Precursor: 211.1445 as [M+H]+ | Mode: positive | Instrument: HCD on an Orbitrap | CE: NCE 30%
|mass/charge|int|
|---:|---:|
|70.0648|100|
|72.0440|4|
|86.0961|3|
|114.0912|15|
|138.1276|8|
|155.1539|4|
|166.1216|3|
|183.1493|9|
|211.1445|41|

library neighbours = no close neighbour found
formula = C11H18N2O2
fragments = 183.1493 C10H19N2O+; 155.1539 C9H19N2+; 138.1276 C9H16N+; 114.0912 C6H12NO+; 86.0961 C5H12N+; 72.0440 C3H6NO+; 70.0648 C4H8N+
neutral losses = CO (carbon monoxide) to 183.1493
rdbe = 4
np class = Amino acids and Peptides / Small peptides / Dipeptides
smiles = CC(C)CC1NC(=O)C2CCCN2C1=O
reported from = Streptomyces xiamenensis, Aspergillus fumigatus, Vibrio anguillarum, among others
